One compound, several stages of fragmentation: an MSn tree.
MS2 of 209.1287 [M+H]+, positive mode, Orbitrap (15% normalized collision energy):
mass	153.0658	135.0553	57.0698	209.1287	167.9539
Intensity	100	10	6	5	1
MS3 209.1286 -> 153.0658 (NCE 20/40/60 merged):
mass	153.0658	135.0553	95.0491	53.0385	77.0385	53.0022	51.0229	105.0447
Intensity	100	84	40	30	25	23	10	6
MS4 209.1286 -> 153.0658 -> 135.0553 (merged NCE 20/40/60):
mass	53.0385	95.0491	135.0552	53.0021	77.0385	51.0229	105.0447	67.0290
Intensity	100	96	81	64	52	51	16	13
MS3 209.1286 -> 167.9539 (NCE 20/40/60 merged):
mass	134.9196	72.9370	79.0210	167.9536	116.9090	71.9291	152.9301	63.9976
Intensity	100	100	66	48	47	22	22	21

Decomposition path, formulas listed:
C11H17N2O2+ -(C4H8)-> C7H9N2O2+ -(H2O)-> C7H7N2O+
Formula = C11H16N2O2
Smiles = CC(C)(C)n1nc(C(=O)O)cc1C1CC1
